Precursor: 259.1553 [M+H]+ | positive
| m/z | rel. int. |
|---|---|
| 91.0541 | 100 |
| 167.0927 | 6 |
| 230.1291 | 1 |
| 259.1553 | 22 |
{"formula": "C14H18N4O", "fragments": "167.0927 C7H11N4O+; 91.0541 C7H7+", "diagnostic_ions": "91.0541 = benzyl/tropylium", "rdbe": "8", "groups": "tertiary amine; benzene ring; piperidine", "smiles": "O=c1[nH]nc(C2CCCN(Cc3ccccc3)C2)[nH]1", "instrument": "Orbitrap ID-X", "collision_energy": "30% (normalized)"}
